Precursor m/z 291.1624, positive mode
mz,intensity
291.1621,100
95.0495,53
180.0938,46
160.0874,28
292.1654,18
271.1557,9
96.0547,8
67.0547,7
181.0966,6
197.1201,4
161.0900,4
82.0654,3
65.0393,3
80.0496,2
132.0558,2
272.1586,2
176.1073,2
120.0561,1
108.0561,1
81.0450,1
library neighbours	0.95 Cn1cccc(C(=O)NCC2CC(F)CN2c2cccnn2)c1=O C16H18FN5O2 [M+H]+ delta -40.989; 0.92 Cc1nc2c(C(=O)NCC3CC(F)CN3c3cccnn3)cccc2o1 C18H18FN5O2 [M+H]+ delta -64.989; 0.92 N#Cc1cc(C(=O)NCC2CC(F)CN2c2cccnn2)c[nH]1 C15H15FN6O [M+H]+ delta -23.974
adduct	[M+H]+
candidate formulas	C15H19FN4O (+2.9 ppm), C15H27FS2 (+4.5 ppm), C10H22N6O2S (+9.1 ppm); 17 CHNOPSFCl formulas within 10 ppm
formula	C15H19FN4O
fragments	271.1557 C15H19N4O+; 197.1201 C9H14FN4+; 180.0938 C9H11FN3+; 160.0874 C9H10N3+; 95.0495 C6H7O+; 67.0547 C5H7+
groups	amide, pyrrolidine
smiles	O=C(NCC1CC(F)CN1c1cccnn1)C1=CCCC1
instrument	Bruker timsTOF Pro 2
collision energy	stepped 20/40/60 eV
ccs	167.1
